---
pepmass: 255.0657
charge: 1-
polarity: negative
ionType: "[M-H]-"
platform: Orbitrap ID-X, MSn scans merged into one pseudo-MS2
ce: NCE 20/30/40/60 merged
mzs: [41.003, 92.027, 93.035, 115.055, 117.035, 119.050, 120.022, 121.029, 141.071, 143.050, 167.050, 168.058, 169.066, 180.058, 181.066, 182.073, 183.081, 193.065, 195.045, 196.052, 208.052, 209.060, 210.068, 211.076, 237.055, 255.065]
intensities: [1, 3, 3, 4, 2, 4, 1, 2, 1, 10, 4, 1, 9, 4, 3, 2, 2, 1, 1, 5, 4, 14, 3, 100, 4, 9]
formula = C15H12O4
name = Hydrangenol
smiles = c12cccc(O)c1C(=O)OC(c1ccc(O)cc1)C2
main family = Hydrangeaceae
